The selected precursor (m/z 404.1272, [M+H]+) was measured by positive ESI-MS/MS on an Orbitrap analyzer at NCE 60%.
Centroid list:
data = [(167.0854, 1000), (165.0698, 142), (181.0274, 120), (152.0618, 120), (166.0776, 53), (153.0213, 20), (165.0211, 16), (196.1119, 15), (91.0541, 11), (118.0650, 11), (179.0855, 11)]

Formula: C22H18ClN5O
Smiles: O=C(NCc1nnnn1-c1ccc(Cl)cc1)C(c1ccccc1)c1ccccc1
